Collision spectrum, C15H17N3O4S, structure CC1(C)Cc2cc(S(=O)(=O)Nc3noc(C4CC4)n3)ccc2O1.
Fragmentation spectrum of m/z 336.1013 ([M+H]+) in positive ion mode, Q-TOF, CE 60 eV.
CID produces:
High:
91.0547 / 117.0703 / 149.0588
Mid:
77.0394 / 79.0547 / 103.0548 / 104.0623 / 105.0699 / 107.0498 / 115.0545 / 119.0861 / 131.0495 / 132.0575 / 133.0646 / 147.0809 / 162.0672
Ion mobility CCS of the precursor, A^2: 183.1
